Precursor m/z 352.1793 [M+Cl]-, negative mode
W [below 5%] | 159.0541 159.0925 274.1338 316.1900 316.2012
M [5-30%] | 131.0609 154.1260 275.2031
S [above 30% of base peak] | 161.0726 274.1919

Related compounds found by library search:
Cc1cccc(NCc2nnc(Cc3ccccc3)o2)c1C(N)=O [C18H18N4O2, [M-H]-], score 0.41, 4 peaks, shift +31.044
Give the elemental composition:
C18H27N3O2
Predicted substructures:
amide; aniline nitrogen; benzene ring
Structure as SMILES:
CC(=O)Nc1ccc(C)cc1NCC(=O)NC1CCC(C)CC1
Compound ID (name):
2-[(2-acetamido-5-methylphenyl)amino]-N-(4-methylcyclohexyl)acetamide
MS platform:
Bruker timsTOF Pro 2
Collision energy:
40 eV
Collision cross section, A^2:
188.8
